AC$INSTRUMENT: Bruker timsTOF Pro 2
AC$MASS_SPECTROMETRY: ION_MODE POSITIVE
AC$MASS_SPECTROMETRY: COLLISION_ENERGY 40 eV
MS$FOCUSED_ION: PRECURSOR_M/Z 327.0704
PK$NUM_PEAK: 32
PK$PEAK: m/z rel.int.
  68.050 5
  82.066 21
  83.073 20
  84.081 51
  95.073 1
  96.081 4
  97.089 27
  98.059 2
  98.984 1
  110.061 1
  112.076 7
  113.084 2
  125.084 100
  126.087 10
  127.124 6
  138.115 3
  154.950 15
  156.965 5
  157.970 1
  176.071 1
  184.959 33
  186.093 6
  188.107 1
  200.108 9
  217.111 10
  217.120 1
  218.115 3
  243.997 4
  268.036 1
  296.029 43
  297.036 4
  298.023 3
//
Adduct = [M+H]+
Formula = C14H19BrN2O2
Smiles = CNCC1CCCN1C(=O)COc1cccc(Br)c1
